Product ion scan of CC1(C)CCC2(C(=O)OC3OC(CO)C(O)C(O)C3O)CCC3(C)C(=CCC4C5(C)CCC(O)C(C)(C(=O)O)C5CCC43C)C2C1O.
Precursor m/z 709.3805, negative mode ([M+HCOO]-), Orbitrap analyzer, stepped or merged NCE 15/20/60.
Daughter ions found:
> 30 % | 59.013 439.320 663.375
